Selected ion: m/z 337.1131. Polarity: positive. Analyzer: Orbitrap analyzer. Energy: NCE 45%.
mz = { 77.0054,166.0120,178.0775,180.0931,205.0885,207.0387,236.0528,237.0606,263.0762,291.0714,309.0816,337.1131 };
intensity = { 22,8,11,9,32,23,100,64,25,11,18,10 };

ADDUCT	[M+H]+
PRECURSOR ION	C15H18FN4O2S+
FORMULA	C15H17FN4O2S
RDBE	9
SMILES	CCOC(=O)C(C)Sc1nnc2n1CCN2c1ccc(F)cc1
